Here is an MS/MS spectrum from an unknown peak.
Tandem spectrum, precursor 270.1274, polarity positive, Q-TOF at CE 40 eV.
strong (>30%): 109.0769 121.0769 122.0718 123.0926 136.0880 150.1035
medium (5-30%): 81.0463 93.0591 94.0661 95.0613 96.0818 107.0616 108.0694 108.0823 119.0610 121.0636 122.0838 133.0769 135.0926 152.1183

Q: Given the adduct [M+H]+, what is the neutral mass? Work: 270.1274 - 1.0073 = 269.1201 Da.
19 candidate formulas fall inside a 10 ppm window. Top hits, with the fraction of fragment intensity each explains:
C10H13F2N7 +0.3 ppm, 100%
C12H19N3O2S +1.2 ppm, 100%
C13H20NO3P +7.6 ppm, 100%
C12H16FN3O3 +9.5 ppm, 100%
Product-ion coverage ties C12H19N3O2S with C10H13F2N7; formula assigned as C12H19N3O2S (+1.2 ppm, RDBE 5).
Diagnostic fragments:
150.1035 C8H12N3+, loss of C4H8O2S
136.0880 C7H10N3+, loss of C5H10O2S
123.0926 C7H11N2+, loss of C5H9NO2S
122.0838 C7H10N2+, loss of C5H10NO2S
122.0718 C6H8N3+, loss of C6H12O2S
121.0769 C7H9N2+, loss of C5H11NO2S
109.0769 C6H9N2+, loss of C6H11NO2S
Which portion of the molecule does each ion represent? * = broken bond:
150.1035 *N1CCCc2c(cnn2C)C1
136.0880 *N1CCCc2c(cnn2*)C1
Taken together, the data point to 5-(but-3-ene-1-sulfonyl)-1-methyl-1H,4H,5H,6H,7H,8H-pyrazolo[4,3-c]azepine (C12H19N3O2S; C=CCCS(=O)(=O)N1CCCc2c(cnn2C)C1).
